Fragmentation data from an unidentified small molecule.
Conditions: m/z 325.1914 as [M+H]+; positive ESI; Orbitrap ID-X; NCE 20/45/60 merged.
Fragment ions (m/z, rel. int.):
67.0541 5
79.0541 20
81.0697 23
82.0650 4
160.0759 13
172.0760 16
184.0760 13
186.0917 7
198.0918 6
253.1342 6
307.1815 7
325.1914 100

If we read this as [M+H]+, the neutral should be 325.1914 - 1.0073 = 324.1841 Da.
Within 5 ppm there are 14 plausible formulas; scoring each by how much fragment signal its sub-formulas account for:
C20H24N2O2 +1.1 ppm, 100%
C10H22F2N8O2 +2.3 ppm, 89%
C15H25ClN6 +3.7 ppm, 94%
Anyone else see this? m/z 307.1815 fits C20H23N2O+ from C20H24N2O2 but nothing from C15H25ClN6.
The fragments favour C20H24N2O2 (+1.1 ppm; RDBE 10).
Major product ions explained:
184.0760 C12H10NO+, loss of C8H15NO
172.0760 C11H10NO+, loss of C9H15NO
160.0759 C10H10NO+, loss of C10H15NO
81.0697 C6H9+, loss of C14H16N2O2
79.0541 C6H7+, loss of C14H18N2O2
Compound: c1(C(O)C2CC3CCN2CC3C=C)ccnc2ccc(OC)cc12; Formula: C20H24N2O2
Which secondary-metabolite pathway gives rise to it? Alkaloids / Tryptophan alkaloids
